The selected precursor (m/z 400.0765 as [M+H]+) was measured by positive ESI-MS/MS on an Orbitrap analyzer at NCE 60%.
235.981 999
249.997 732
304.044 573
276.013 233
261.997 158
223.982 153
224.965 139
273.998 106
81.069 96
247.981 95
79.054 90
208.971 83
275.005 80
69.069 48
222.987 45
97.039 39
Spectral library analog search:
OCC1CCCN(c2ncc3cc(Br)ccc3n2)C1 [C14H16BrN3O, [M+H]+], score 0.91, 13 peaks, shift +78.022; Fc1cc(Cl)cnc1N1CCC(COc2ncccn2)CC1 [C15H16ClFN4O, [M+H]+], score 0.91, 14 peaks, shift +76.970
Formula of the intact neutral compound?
C18H18BrN5O
Exercise: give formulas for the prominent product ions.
304.044 C14H15BrN3+, 276.013 C12H11BrN3+, 273.998 C12H9BrN3+, 261.997 C11H9BrN3+, 249.997 C10H9BrN3+, 247.981 C10H7BrN3+, 235.981 C9H7BrN3+, 223.982 C8H7BrN3+
Translate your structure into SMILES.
Brc1ccc2nc(N3CCC(COc4cnccn4)CC3)ncc2c1
What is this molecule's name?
6-bromo-2-{4-[(pyrazin-2-yloxy)methyl]piperidin-1-yl}quinazoline
